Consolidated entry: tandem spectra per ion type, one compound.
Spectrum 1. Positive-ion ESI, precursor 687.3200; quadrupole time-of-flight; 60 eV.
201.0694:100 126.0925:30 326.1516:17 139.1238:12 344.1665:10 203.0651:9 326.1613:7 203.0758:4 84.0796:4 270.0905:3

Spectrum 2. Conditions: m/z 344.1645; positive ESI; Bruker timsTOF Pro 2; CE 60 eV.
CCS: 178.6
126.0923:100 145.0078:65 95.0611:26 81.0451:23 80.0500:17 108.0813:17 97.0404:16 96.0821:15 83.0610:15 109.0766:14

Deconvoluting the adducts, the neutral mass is 343.1564 from 687.3200 as [2M+H]+; 343.1572 from 344.1645 as [M+H]+.
Q: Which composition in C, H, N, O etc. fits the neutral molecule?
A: C15H25N3O4S
Q: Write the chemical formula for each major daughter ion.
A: from the [2M+H]+ precursor, 326.1516 C15H24N3O3S+; 201.0694 C8H13N2O2S+; 139.1238 C8H15N2+; 126.0925 C7H12NO+; 84.0796 C5H10N+
Q: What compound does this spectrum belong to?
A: 2-{1-[(1-butyl-3-methyl-1H-pyrazol-4-yl)sulfonyl]piperidin-3-yl}acetic acid
Q: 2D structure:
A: CCCCn1cc(S(=O)(=O)N2CCCC(CC(=O)O)C2)c(C)n1
